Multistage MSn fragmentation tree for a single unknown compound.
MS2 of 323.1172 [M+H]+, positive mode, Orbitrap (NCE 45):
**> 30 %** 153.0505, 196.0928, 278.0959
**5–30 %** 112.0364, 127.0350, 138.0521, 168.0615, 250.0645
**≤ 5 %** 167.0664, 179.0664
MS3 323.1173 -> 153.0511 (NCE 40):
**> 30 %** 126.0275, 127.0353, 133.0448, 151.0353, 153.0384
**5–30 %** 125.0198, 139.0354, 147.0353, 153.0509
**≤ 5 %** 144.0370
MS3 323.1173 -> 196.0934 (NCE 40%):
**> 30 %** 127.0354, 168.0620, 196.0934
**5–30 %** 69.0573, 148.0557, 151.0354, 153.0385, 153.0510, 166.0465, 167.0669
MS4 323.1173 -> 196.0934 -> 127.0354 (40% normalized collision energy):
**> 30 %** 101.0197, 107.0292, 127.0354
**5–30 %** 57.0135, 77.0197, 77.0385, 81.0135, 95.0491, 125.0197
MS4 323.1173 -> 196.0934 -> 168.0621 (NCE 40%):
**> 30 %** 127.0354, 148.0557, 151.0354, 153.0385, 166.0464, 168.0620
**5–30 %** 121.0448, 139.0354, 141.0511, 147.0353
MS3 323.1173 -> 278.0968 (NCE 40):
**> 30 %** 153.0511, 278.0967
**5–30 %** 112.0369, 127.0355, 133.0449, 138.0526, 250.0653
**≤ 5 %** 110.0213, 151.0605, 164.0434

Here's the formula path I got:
C14H16F5N2O+ -(C5H9F3N2O)-> C9H7F2+
C14H16F5N2O+ -(C3H4F3NO)-> C11H12F2N+ -(C4H7N)-> C7H5F2+
C14H16F5N2O+ -(C3H4F3NO)-> C11H12F2N+ -(C2H4)-> C9H8F2N+
C14H16F5N2O+ -(CH3NO)-> C13H13F5N+
Elemental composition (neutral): C14H15F5N2O. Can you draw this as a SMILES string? NC1CCC(c2cccc(F)c2F)CN(CC(F)(F)F)C1=O.
